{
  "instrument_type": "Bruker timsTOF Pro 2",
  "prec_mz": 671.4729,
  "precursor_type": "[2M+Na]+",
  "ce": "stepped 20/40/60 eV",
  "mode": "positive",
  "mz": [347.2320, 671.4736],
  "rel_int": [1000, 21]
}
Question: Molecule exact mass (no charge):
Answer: 324.2413
Question: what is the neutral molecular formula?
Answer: C18H32N2O3
